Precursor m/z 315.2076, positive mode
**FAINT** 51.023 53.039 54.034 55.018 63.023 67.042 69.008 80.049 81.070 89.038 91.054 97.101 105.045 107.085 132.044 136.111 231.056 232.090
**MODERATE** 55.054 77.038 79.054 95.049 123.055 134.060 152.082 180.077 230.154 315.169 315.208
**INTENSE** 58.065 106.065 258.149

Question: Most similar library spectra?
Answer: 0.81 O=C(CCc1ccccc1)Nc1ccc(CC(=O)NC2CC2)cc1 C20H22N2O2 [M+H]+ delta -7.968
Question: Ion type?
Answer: [M+H]+
Question: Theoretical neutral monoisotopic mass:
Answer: 314.1994
Question: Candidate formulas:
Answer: C14H29F3N2S (-0.1 ppm), C12H26N8S (+0.7 ppm), C10H28FN6O2P (+2.5 ppm), C19H26N2O2 (+2.8 ppm), C9H24F2N8O2 (+4.1 ppm); 12 CHNOPSFCl formulas within 5 ppm
Question: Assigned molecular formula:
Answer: C19H26N2O2
Question: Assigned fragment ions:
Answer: 258.149 C16H20NO2+; 134.060 C8H8NO+; 106.065 C7H8N+; 79.054 C6H7+; 58.065 C3H8N+
Question: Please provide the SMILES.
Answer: C1CC1NC(=O)Cc1ccc(NC(=O)CCC2CCCC2)cc1
Question: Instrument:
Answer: Orbitrap ID-X, MSn scans merged into one pseudo-MS2
Question: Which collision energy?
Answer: merged NCE 20/30/40/60
